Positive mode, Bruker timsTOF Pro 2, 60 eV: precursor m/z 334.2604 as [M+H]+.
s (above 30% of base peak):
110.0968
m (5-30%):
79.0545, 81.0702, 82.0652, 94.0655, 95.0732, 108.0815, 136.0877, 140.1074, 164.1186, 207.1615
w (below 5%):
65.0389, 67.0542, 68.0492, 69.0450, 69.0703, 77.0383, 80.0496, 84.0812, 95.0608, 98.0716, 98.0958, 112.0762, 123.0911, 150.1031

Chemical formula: C18H31N5O
Molecular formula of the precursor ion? C18H32N5O+
Resolved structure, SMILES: C1CCC(Cn2nc(C)nc2C)CN1CCC(=O)N1CCCCC1
Substance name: 3-{3-[(3,5-dimethyl-1H-1,2,4-triazol-1-yl)methyl]piperidin-1-yl}-1-(piperidin-1-yl)propan-1-one
